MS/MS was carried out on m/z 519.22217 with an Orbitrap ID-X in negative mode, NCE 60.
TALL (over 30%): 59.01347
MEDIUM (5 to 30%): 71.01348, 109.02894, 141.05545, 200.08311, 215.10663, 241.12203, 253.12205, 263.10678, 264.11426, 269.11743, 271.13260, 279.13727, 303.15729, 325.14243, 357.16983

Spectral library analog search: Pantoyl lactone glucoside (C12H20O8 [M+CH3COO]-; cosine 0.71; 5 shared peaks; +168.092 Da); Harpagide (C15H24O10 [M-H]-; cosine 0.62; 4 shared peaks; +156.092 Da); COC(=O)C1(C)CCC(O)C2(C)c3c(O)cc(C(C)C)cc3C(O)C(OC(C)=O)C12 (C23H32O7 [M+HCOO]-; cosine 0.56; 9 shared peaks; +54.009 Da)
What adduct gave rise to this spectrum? [M-H]-
Proposed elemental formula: C27H36O10
Based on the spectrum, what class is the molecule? Steroids and steroid derivatives / Hydroxysteroids
Functional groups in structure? ester, phenol, alcohol, methoxy, benzene ring
Best-matching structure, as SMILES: COC(=O)C1(C)C(OC(C)=O)CC(OC(C)=O)C2(C)c3c(O)cc(C(C)C)cc3C(O)C(OC(C)=O)C12
